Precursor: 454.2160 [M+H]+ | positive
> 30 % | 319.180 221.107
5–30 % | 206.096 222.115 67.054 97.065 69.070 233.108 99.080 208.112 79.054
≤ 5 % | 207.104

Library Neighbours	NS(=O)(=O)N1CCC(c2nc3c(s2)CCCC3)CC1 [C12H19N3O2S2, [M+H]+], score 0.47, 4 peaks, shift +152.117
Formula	C25H31N3O3S
Groups	sulfone; tertiary amine; aniline nitrogen; benzene ring; indole
Smiles	O=S1(=O)CCN(Cc2cc(NCC3CCOCC3)c3[nH]c(-c4ccccc4)cc3c2)CC1
Instrument	Orbitrap ID-X
Collision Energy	stepped or merged NCE 20/30/60
